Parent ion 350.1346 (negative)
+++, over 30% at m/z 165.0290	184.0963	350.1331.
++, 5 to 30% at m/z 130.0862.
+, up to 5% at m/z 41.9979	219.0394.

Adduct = [M-H]-
Candidate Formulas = C12H25F3NO5P (-1.0 ppm), C16H21N3O6 (-3.3 ppm), C11H25Cl2F2N5O (+4.1 ppm), C12H22F5N3OS (+4.3 ppm), C16H27ClFNO2S (-4.6 ppm); 33 CHNOPSFCl formulas within 5 ppm
Formula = C16H21N3O6
Smiles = CC(C)CC(NC(=O)CCNC(=O)c1ccc([N+](=O)[O-])cc1)C(=O)O
Instrument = Orbitrap ID-X
Collision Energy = 20% (normalized)
